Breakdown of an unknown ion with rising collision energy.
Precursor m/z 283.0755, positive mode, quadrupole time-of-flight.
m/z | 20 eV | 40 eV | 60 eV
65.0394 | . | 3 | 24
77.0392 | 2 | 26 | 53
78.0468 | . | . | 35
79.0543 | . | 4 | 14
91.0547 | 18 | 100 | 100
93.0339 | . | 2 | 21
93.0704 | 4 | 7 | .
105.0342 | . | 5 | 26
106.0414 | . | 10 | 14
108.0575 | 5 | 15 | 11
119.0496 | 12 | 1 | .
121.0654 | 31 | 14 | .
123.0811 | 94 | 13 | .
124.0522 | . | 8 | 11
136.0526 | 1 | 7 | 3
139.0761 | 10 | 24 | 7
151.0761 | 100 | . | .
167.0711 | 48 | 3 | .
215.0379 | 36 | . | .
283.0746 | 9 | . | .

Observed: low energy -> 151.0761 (C9H11O2+) base peak; high energy -> 91.0547 (C7H7+) base peak.
1. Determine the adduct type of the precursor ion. [M+H]+
2. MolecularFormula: C12H14N2O4S
3. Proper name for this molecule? 1-(2,5-dimethoxy-4-methylbenzenesulfonyl)-1H-imidazole
4. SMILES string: COc1cc(S(=O)(=O)n2ccnc2)c(OC)cc1C
